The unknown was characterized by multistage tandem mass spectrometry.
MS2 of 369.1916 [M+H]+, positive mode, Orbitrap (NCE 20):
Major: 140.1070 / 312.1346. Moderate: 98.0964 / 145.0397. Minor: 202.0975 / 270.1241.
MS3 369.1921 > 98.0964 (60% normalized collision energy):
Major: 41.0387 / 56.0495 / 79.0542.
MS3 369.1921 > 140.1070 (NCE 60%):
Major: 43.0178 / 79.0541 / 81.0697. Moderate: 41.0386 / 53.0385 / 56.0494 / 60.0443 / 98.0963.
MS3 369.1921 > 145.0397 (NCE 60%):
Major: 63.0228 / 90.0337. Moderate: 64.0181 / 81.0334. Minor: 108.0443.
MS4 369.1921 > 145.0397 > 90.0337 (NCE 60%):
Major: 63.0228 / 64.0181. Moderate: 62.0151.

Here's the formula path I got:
C20H25N4O3+ -(C14H13N3O3)-> C6H12N+
C20H25N4O3+ -(C12H11N3O2)-> C8H14NO+
C20H25N4O3+ -(C12H20N2O2)-> C8H5N2O+ -(C2HNO)-> C6H4N+
{"formula": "C20H24N4O3", "smiles": "N(C(=O)c1ccc(-c2noc(C(NC(C)=O)C3CCCC3)n2)cc1)C1CC1"}
